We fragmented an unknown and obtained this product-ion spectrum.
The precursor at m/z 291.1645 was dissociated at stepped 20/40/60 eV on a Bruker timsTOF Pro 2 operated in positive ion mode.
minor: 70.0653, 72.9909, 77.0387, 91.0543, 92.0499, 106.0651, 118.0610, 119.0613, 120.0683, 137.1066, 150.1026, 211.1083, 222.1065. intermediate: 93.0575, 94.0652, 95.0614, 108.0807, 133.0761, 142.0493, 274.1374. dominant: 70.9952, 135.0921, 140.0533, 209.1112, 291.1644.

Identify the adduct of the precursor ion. [M+H]+. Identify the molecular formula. C15H22N4S. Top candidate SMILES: CC(C)c1nc(CN2CCCC2c2cnn(C)c2)cs1. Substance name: 4-{[2-(1-methyl-1H-pyrazol-4-yl)pyrrolidin-1-yl]methyl}-2-(propan-2-yl)-1,3-thiazole.
